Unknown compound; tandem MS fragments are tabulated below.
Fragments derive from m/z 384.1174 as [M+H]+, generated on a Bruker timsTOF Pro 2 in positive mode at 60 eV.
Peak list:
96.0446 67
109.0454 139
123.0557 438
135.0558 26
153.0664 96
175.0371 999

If [M+H]+ is correct, the neutral compound is 384.1174 - 1.0073 = 383.1101 Da.
Exam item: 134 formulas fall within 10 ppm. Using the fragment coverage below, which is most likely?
C12H14FN9O5 -0.2 ppm, 100%
C19H20ClF2NO3 +0.4 ppm, 100%
C14H17F4N3O5 -0.8 ppm, 100%
C17H16F3N3O4 +2.2 ppm, 100%
C13H18FN9S2 -2.4 ppm, 100%
Both C17H16F3N3O4 and C12H14FN9O5 annotate the same product ions, yet the formula is C17H16F3N3O4 (+2.2 ppm, RDBE 10).
My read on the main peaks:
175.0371 C8H6F3O+, loss of C9H11N3O3
153.0664 C7H9N2O2+, loss of C10H8F3NO2
123.0557 C6H7N2O+, loss of C11H10F3NO3
Annotation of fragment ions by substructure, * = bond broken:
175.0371 *Cc1ccc(OC(F)(F)F)cc1
153.0664 *n1cnc2c(c1=O)COCC2
Structure: O=C(Cn1cnc2c(c1=O)COCC2)NCc1ccc(OC(F)(F)F)cc1 (C17H16F3N3O4).
